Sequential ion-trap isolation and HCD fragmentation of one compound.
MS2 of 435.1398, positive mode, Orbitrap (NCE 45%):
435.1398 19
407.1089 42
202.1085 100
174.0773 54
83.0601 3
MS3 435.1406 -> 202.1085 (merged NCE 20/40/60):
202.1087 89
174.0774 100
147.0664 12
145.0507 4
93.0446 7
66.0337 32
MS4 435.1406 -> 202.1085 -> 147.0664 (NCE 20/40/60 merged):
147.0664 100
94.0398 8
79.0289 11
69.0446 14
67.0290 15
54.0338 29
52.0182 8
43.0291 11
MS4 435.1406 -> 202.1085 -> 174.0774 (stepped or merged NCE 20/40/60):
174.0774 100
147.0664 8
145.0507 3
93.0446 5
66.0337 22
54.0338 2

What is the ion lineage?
C19H21F2N6O2S+ -(C9H9F2NO2S)-> C10H12N5+ -(C3H5N)-> C7H7N4+
C19H21F2N6O2S+ -(C9H9F2NO2S)-> C10H12N5+ -(C2H4)-> C8H8N5+
1. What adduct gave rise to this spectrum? [M+H]+
2. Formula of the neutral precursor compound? C19H20F2N6O2S
3. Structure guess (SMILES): CN(C1CN(c2ccc3nnc(C4CCC4)n3n2)C1)S(=O)(=O)c1cc(F)cc(F)c1
